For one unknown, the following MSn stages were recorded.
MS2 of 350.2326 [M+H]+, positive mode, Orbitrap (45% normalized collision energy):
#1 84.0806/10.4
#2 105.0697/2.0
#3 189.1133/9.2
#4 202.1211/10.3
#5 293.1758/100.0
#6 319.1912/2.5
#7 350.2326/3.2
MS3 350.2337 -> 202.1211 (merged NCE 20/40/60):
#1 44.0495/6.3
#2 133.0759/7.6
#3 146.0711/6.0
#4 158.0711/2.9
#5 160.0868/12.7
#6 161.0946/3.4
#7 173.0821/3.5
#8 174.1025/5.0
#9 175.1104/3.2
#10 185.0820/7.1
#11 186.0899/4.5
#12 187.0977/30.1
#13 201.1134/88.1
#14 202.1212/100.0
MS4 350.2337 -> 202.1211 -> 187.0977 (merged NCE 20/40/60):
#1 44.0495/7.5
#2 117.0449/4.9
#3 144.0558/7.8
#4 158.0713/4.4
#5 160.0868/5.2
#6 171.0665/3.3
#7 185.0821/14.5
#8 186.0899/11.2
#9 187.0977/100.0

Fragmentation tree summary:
C21H28N5+ -(C10H14N)-> C11H14N4+ -(CH3)-> C10H11N4+
Formula: C21H27N5
Name: 5,6-dimethyl-4-(4-methyl-1-piperazinyl)-7-(2-phenylethyl)-7H-pyrrolo[2,3-d]pyrimidine
Smiles: c1cccc(CCn2c(C)c(C)c3c(N4CCN(C)CC4)ncnc32)c1
